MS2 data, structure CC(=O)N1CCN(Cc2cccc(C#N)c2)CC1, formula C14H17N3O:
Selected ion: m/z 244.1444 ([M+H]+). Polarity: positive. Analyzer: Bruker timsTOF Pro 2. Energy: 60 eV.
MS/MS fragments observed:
strong (>30%): 89.0393 116.0501
medium (5-30%): 85.0768 90.0345
